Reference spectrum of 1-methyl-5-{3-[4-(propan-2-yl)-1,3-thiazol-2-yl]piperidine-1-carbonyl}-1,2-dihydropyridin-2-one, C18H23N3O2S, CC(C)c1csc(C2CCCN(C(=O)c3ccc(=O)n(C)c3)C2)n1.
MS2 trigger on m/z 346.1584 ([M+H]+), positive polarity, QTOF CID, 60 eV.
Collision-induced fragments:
HIGH (> 30 %) | 95.013 / 108.045 [C6H6NO+] / 136.040 [C7H6NO2+]
MID (5–30 %) | 80.050 [C5H6N+]
LOW (≤ 5 %) | 68.050 [C4H6N+] / 79.019 [C5H3O+] / 109.029 / 151.045 [C8H9NS+] / 178.069 [C10H12NS+] / 179.076 [C10H13NS+]
